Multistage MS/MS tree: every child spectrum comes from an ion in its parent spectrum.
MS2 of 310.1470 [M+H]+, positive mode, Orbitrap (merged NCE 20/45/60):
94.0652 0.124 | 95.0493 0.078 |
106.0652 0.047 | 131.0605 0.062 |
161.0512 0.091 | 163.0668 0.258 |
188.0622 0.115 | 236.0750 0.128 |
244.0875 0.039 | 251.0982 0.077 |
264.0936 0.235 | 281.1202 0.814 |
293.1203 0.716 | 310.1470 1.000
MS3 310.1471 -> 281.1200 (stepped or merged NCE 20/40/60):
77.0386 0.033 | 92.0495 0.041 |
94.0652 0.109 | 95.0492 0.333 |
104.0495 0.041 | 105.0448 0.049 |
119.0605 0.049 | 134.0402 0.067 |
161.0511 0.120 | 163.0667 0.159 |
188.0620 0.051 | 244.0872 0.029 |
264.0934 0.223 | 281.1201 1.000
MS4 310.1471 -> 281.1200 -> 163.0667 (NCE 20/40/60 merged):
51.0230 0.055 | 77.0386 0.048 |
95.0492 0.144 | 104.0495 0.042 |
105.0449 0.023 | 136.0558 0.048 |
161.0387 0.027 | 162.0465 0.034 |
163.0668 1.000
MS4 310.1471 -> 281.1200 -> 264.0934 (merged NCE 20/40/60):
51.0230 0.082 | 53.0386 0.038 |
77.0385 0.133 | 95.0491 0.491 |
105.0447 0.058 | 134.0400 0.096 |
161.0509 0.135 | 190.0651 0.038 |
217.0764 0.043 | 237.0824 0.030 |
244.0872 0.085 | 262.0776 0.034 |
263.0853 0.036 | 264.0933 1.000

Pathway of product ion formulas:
C17H17FN5+ -(CH3N)-> C16H14FN4+ -(H3N)-> C16H11FN3+
formula	C17H16FN5
class	Phenylmethylamines
smiles	NCc1ccc(Nc2ncc(F)c(Nc3ccccc3)n2)cc1
